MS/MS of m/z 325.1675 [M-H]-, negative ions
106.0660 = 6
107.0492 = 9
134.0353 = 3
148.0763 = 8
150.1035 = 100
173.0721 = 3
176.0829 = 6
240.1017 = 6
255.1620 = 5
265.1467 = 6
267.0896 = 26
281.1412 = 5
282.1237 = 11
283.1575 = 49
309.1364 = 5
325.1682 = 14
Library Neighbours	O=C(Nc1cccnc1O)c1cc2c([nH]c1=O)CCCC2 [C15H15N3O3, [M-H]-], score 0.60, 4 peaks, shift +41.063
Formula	C18H22N4O2
Precursor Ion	C18H21N4O2-
Groups	amide; benzene ring; pyrimidine
Smiles	CC(=O)Nc1cc(C(=O)Nc2cnc(CC(C)C)nc2)ccc1C
Instrument	Bruker timsTOF Pro 2
Collision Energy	40 eV
Ccs	191.3
